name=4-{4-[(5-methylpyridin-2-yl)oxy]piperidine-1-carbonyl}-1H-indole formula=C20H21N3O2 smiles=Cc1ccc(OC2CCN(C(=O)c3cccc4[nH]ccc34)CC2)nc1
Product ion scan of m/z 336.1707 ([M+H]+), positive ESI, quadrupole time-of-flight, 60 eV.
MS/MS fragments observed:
strong (>30%): 116.0498 144.0448
medium (5-30%): 89.0392
weak (<5%): 92.0501 110.0605 130.0658
CCS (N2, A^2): 177.7
